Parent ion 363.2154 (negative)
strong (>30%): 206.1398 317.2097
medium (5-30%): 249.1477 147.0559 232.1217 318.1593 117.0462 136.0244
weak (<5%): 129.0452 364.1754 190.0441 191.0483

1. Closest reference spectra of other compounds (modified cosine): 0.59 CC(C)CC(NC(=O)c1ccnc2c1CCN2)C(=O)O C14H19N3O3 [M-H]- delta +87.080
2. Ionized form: [M+HCOO]-
3. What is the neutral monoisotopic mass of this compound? 318.2168
4. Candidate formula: C16H26N6O
5. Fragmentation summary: 317.2097 C16H25N6O-; 249.1477 C11H17N6O-; 232.1217 C11H14N5O-; 206.1398 C10H16N5-; 129.0452 C8H5N2-; 117.0462 C7H5N2-
6. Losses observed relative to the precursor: CH2O2 (formic acid from the adduct) to 317.2097
7. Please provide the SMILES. N1(c2cc(NC)ncn2)CCCC1CNC(=O)NCC=C(C)C
8. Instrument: Bruker timsTOF Pro 2
9. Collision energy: 20/40/60 eV combined
10. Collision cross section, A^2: 193.7
